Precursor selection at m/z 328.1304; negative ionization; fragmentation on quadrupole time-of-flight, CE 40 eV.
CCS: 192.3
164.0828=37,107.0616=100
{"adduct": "[M-H]-", "neutral_mass": "329.1376", "formula": "C17H19N3O4", "precursor_ion": "C17H18N3O4-", "fragments": "164.0828 C8H10N3O-; 107.0616 C6H7N2-", "groups": "carboxylic acid, amide, benzene ring, pyrimidine", "smiles": "Cc1ncc(C(=O)N(C)Cc2ccc(OCC(=O)O)cc2)c(C)n1"}
